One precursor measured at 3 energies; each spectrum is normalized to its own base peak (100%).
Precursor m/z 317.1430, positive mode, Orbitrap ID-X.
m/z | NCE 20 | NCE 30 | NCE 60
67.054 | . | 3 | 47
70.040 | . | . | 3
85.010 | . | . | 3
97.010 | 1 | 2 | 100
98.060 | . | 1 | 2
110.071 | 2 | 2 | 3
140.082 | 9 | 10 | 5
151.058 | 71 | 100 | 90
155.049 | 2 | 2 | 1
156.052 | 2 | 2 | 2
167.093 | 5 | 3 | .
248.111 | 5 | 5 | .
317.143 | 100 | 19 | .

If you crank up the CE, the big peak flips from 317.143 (C16H21N4OS+) to 97.010 (C5H5S+).
Adduct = [M+H]+
Fragments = 151.058 C9H11S+, 97.010 C5H5S+, 67.054 C5H7+
Formula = C16H20N4OS
Smiles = c1ccsc1C1(C(=O)N2CC(Cn3cncn3)C2)CCCC1
Name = (3-((1H-1,2,4-triazol-1-yl)methyl)azetidin-1-yl)(1-(thiophen-2-yl)cyclopentyl)methanone
